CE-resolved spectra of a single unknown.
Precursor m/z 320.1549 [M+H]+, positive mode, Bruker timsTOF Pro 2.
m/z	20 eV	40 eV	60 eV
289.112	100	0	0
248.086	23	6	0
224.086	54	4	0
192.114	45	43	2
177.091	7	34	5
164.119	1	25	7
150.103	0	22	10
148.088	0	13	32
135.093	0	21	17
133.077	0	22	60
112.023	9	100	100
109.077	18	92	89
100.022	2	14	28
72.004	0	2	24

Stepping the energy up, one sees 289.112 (C14H17N4OS+) lose its lead to 112.023 (C5H6NS+).
Fragments: 289.112 C14H17N4OS+; 224.086 C10H14N3OS+; 192.114 C10H14N3O+; 177.091 C9H11N3O+; 164.119 C9H14N3+; 150.103 C8H12N3+; 148.088 C8H10N3+; 135.093 C8H11N2+
Formula: C15H21N5OS
Smiles: Cc1csc(CNC2CC(=O)N(C)C2c2cnn(C)c2C)n1
